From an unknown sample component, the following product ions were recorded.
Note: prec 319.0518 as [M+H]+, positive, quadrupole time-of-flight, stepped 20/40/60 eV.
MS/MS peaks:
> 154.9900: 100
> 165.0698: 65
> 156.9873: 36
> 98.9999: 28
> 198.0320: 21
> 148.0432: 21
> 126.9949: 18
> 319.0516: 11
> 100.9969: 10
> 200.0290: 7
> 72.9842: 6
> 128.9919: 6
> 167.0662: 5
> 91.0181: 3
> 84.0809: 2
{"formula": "C12H15ClN2O4S", "smiles": "c1(C(=O)NCCN2CCCS2(=O)=O)ccc(O)c(Cl)c1"}
